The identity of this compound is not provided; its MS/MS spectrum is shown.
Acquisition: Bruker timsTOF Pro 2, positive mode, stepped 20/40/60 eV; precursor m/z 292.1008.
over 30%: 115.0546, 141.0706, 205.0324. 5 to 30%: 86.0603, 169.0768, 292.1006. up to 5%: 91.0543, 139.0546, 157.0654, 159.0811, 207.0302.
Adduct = [M+H]+
Formula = C15H17NO3S
Smiles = Cc1ccc2cc(S(=O)(=O)N3CCOCC3)ccc2c1
